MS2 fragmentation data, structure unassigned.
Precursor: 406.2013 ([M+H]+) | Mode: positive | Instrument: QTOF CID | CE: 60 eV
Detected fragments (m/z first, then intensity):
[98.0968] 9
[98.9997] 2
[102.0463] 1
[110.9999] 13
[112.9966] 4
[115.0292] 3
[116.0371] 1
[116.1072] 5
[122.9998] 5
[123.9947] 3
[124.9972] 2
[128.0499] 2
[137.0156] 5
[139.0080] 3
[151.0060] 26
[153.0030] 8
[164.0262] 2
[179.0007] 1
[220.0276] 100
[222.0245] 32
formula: C20H28ClN5O2
groups: amide; tertiary amine; benzene ring; morpholine; aryl chloride
smiles: Cc1nn(-c2cccc(Cl)c2)nc1C(=O)NCC(C)(C)N1CC(C)OC(C)C1
